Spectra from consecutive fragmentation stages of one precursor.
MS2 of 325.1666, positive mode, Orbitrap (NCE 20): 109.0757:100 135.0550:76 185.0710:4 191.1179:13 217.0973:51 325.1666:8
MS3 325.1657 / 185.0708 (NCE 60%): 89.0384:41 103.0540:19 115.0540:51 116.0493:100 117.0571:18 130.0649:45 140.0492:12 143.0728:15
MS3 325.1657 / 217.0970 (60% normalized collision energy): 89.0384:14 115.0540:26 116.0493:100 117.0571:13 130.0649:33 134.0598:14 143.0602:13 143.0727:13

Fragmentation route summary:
C18H21N4O2+, minus C7H12N2O gives C11H9N2O+
C18H21N4O2+, minus C6H8N2 gives C12H13N2O2+
Question: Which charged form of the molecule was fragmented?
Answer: [M+H]+
Question: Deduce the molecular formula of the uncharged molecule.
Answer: C18H20N4O2
Question: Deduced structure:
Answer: COCCn1cc(NC(=O)NCc2ccccn2)c2ccccc21
